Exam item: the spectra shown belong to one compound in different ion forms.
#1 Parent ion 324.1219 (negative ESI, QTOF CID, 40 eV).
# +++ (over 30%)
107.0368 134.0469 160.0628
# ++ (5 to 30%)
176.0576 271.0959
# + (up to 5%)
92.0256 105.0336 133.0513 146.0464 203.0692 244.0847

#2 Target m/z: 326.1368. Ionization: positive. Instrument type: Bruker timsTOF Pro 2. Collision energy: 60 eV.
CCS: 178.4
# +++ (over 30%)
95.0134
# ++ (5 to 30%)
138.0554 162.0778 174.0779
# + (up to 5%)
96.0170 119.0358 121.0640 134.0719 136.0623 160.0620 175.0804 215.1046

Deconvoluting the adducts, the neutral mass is 325.1292 from 324.1219 as [M-H]-, 325.1295 from 326.1368 as [M+H]+.
formula: C15H15N7O2
fragments: from the [M+H]+ precursor, 174.0779 C8H8N5+; 162.0778 C7H8N5+; 138.0554 C7H8NO2+; 119.0358 C5H3N4+; 95.0134 C5H3O2+
smiles: N#CCCn1ncc2c(NCCNC(=O)c3ccco3)ncnc21
